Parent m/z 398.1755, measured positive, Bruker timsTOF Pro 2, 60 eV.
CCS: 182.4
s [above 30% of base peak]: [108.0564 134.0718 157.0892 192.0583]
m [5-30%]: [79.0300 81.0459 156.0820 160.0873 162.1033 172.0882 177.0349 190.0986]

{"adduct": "[M+H]+", "neutral_mass": "397.1669", "candidate_formulas": "C15H26ClF2N5O3 (-2.5 ppm), C21H24ClN5O (+3.2 ppm), C12H27ClF3N5O4 (-5.4 ppm), C19H28NO6P (+7.0 ppm), C17H30F2NO3PS (+7.6 ppm); 99 CHNOPSFCl formulas within 10 ppm", "formula": "C21H24ClN5O", "smiles": "Cn1cc(CCNC(=O)C2CCN(c3cnccn3)CC2)c2ccc(Cl)cc21"}
